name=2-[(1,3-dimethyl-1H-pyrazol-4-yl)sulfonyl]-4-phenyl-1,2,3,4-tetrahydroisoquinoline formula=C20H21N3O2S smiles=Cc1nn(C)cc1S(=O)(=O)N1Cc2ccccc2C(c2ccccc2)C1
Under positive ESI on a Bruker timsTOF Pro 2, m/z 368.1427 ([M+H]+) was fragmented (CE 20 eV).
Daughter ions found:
91.0543|2.5 "C7H7+"
115.0544|2.3 "C9H7+"
159.0227|35.6
176.0492|3.0
193.1018|42.1 "C15H13+"
208.1126|24.7 "C15H14N+"
290.0963|6.1 "C14H16N3O2S+"
368.1439|100.0 "C20H22N3O2S+"
Ion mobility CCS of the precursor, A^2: 178.9
